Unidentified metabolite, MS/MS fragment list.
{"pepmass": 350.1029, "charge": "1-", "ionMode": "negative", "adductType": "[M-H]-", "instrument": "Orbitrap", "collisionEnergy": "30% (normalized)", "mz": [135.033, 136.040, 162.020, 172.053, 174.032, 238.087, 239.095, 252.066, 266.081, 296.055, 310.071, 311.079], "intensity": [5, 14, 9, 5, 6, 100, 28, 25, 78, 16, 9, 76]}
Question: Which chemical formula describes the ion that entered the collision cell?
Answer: C20H16NO5-
Question: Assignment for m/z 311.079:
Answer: C17H13NO5-
Question: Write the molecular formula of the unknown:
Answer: C20H17NO5
Question: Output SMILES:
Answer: C#CCOc1ccc(C=CC(=O)Nc2ccccc2C(=O)O)cc1OC
